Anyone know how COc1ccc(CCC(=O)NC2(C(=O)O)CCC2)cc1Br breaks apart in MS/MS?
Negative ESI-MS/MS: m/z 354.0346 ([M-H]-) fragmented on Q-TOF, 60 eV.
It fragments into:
78.9188 (100), 114.0564 (44), 86.0247 (30), 96.0455 (25)
Ion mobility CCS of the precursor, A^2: 175.0
